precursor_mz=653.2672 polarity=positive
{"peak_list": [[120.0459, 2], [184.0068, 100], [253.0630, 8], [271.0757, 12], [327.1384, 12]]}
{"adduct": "[2M+H]+", "formula": "C15H22N2O4S", "fragments": "253.0630 C11H13N2O3S+; 184.0068 C7H6NO3S+", "smiles": "CC(C)COC1CCN(C(=O)c2ccc(S(N)(=O)=O)cc2)C1", "instrument": "Bruker timsTOF Pro 2", "collision_energy": "60 eV", "ccs": "257.8"}
